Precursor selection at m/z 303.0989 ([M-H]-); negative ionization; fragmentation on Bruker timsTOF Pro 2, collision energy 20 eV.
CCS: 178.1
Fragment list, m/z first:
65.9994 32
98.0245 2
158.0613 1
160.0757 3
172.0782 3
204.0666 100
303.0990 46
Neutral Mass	304.1059
Precursor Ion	C15H15N2O5-
Fragments	204.0666 C11H10NO3-; 65.9994 C3NO-
Formula	C15H16N2O5
Groups	carboxylic acid, amide, methoxy, benzene ring
Smiles	COc1cc(C(=O)Nc2ccc(CC(C)C(=O)O)cc2)on1
